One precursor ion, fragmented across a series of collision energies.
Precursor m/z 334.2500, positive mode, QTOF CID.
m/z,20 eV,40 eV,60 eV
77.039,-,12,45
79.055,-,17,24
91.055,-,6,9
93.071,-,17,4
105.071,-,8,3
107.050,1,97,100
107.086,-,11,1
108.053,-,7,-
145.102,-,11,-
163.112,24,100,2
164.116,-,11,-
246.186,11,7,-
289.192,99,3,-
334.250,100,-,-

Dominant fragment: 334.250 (C19H32N3O2+) at low energy, 107.050 (C7H7O+) at high energy.
adduct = [M+H]+
fragments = 289.192 C17H25N2O2+, 246.186 C16H24NO+, 163.112 C11H15O+, 145.102 C11H13+, 107.086 C8H11+, 107.050 C7H7O+, 93.071 C7H9+, 79.055 C6H7+
formula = C19H31N3O2
smiles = CC(C)COc1cccc(CN2CCCC(NC(=O)N(C)C)C2)c1
